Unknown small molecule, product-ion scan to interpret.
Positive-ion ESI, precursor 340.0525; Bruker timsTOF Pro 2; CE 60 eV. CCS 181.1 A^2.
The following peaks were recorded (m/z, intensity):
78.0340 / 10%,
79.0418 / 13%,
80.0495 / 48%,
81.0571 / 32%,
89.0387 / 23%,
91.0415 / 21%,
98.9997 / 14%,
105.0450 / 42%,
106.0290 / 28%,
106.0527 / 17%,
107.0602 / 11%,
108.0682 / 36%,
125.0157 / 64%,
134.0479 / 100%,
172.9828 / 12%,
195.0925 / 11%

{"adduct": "[M+H]+", "neutral_mass": "339.0444", "precursor_ion": "C14H15ClN3O3S+", "formula": "C14H14ClN3O3S", "rdbe": "9", "groups": "aniline nitrogen; sulfonamide; urea; benzene ring; aryl chloride", "smiles": "c1(NC(N)=O)cccc(NS(=O)(=O)c2ccc(C)c(Cl)c2)c1"}
